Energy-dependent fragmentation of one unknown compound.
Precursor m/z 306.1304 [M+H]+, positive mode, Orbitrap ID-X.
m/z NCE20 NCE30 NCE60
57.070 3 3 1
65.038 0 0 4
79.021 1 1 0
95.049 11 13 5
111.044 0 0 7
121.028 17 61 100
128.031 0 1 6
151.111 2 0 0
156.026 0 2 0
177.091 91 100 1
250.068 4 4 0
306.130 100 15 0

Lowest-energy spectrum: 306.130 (C17H18F2NO2+) on top. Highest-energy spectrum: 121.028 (C7H5O2+) on top.
fragments: 177.091 C11H13O2+; 121.028 C7H5O2+; 95.049 C6H7O+
formula: C17H17F2NO2
smiles: CCCCOc1ccc(C(=O)Nc2ccc(F)cc2F)cc1
